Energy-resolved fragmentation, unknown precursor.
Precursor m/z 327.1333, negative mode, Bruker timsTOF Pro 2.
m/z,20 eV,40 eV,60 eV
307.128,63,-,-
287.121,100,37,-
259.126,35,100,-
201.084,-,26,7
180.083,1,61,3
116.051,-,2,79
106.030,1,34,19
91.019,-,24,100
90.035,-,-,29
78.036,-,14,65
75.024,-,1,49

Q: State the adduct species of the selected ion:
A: [M-H]-
Q: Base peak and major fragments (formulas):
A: 307.128 C16H17F2N2O2-, 287.121 C16H16FN2O2-, 201.084 C12H10FN2-, 180.083 C10H11FNO-, 116.051 C8H6N-, 106.030 C6H4NO-, 90.035 C6H4N-, 75.024 C6H3-
Q: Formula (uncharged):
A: C16H19F3N2O2
Q: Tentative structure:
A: O=C(NCC1CC(F)(F)C1)c1ccc(N2CCOCC2)c(F)c1
